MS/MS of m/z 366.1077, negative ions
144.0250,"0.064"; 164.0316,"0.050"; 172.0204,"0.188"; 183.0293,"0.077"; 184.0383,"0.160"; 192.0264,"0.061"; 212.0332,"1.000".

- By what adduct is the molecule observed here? [M-H]-
- What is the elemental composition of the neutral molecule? C17H16F3N3O3
- Write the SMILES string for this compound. CN1CCN(C(=O)c2cc3ccc(C(F)(F)F)cc3[nH]c2=O)CCC1=O
- Which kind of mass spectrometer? Bruker timsTOF Pro 2
- Energy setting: 60 eV
- CCS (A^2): 182.5
